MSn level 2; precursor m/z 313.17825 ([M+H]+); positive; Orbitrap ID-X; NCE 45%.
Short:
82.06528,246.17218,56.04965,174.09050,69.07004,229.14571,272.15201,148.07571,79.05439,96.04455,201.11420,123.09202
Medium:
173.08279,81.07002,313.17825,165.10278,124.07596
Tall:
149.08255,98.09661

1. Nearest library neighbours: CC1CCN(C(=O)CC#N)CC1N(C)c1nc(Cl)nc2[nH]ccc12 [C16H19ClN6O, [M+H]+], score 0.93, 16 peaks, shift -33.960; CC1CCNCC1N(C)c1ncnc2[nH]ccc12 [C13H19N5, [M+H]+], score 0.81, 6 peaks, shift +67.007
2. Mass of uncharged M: 312.1699
3. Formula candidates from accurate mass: C13H21FN6O2 (-0.1 ppm), C14H29ClO5 (+2.0 ppm), C8H22ClFN10 (+2.6 ppm), C16H20N6O (+3.6 ppm); 14 CHNOPSFCl formulas within 5 ppm
4. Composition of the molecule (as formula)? C16H20N6O
5. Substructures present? amide, nitrile, piperidine, pyrimidine
6. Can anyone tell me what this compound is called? Tofacitinib
7. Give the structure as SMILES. CC1CCN(C(=O)CC#N)CC1N(C)c1ncnc2[nH]ccc12
